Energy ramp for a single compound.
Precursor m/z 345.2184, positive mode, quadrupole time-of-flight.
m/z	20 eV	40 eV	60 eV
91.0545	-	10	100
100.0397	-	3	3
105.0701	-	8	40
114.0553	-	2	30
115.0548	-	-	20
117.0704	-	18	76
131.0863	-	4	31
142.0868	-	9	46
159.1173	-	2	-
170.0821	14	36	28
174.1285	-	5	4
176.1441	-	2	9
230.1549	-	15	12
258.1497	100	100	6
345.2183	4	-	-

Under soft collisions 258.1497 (C16H20NO2+) leads; under hard collisions 91.0545 (C7H7+) leads.
- Anyone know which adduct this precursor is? [M+H]+
- Which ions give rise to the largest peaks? 258.1497 C16H20NO2+; 230.1549 C15H20NO+; 170.0821 C8H12NO3+; 142.0868 C7H12NO2+; 131.0863 C10H11+; 117.0704 C9H9+; 115.0548 C9H7+; 114.0553 C5H8NO2+
- Provide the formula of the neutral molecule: C20H28N2O3
- Molecular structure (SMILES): O=C(CCC(=O)N1CCCC(c2ccccc2)CC1)N1CCOCC1
